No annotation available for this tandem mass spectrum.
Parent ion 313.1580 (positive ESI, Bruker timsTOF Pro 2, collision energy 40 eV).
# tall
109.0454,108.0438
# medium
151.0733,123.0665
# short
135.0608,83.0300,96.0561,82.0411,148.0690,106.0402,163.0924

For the [M+H]+ case the neutral comes to 313.1580 - 1.0073 = 312.1507 Da.
Mass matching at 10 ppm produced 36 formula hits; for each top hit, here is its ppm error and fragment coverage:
C13H18F2N6O -0.9 ppm, 100%
C16H17FN6 +2.7 ppm, 100%
C13H21FN6S -8.1 ppm, 100%
Candidate C16H17FN6 preferred (+2.7 ppm, RDBE 11); candidates such as C13H18F2N6O achieve the same coverage only with more heteroatom kinds.
The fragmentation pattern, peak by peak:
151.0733 C5H7N6+, loss of C11H11F
135.0608 C9H8F+, loss of C7H10N6
109.0454 C7H6F+, loss of C9H12N6; fluorobenzyl
Suggested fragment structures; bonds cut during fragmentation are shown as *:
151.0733 *Nc1ncnc2c1nnn2C
Taken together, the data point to c1ccc(F)cc1C1(CNc2ncnc3c2nnn3C)CCC1 (C16H17FN6).
